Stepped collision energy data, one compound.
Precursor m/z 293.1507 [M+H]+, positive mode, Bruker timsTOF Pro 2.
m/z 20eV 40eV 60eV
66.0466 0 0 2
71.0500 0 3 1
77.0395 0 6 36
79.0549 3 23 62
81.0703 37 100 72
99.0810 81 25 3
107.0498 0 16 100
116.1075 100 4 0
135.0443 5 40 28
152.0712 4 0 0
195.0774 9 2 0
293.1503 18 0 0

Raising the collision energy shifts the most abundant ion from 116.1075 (C6H14NO+) to 107.0498 (C7H7O+).
Molecular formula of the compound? C15H20N2O4. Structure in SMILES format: O=C(NCc1ccc(C(=O)O)cc1)NC1CCCOCC1.
